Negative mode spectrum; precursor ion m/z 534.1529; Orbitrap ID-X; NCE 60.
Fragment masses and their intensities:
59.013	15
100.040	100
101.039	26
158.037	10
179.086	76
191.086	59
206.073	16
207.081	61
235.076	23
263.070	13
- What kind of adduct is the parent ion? [M+Cl]-
- Anyone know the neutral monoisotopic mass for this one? 499.1842
- Identify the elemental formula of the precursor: C26H29ClNO9-
- Which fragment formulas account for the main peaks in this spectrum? 263.070 C17H11O3-; 235.076 C16H11O2-; 207.081 C15H11O-; 191.086 C15H11-; 179.086 C14H11-; 101.039 C8H5-; 100.040 C4H6NO2-; 59.013 C2H3O2-
- Write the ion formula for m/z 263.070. C17H11O3-
- Name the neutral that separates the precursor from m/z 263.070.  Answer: C9H18ClNO6
- Diagnostic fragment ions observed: 59.013 = acetate or sugar cross-ring ion
- Write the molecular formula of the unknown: C26H29NO9
- Rings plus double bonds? 13
- Which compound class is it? Organooxygen compounds / Carbohydrates and carbohydrate conjugates
- What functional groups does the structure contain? lactone, amide, alcohol, methoxy, glycoside, benzene ring
- Structure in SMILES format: COCC1OC(OC2OC(=O)C(C(O)c3ccccc3)=C2c2ccccc2)C(NC(C)=O)C(O)C1O
